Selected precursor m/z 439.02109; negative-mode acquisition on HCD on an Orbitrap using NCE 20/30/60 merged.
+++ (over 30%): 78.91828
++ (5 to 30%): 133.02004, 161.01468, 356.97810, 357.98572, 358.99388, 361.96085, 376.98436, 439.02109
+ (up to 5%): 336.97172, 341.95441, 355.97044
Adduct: [M-H]-
Formula: C17H15BrF2N4O3
Diagnostic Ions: 78.91828 = bromide
Smiles: Cn1cnc2c(F)c(Nc3ccc(Br)cc3F)c(C(=O)NOCCO)cc21
Name: Binimetinib
